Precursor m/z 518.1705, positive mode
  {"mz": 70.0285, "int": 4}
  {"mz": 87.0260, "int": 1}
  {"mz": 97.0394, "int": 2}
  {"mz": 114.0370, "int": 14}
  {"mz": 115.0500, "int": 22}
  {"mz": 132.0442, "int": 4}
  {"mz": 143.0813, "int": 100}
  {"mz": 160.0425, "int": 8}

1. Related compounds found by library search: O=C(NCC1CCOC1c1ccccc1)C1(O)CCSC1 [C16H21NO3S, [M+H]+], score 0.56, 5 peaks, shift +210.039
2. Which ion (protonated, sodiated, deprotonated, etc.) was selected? [M+H]+
3. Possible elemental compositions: C23H27N5O7S (+0.2 ppm), C20H27F3N7O2PS (-0.9 ppm), C16H31Cl2FN9O3P (-3.2 ppm), C35H23N3S (+3.8 ppm), C19H35Cl2FN5O2PS (+4.3 ppm); 216 CHNOPSFCl formulas within 5 ppm
4. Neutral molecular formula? C23H27N5O7S
5. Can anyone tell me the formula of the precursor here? C23H28N5O7S+
6. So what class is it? Amino acids, peptides, and analogues
7. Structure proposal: CCN1CCN(C(=O)NC(C(=O)NC2C(=O)N3C2SC(C)(C)C3C(=O)O)c2ccccc2)C(=O)C1=O
8. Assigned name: piperacillin
9. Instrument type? Orbitrap ID-X
10. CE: NCE 60%
